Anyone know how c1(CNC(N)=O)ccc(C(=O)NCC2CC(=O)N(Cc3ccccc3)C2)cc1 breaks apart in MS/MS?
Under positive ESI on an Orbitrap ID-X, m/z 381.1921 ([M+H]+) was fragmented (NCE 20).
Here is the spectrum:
91.054 0.25
134.060 0.23
160.039 0.04
177.066 1.00
195.081 0.04
321.160 0.29
338.187 0.43
364.166 0.10
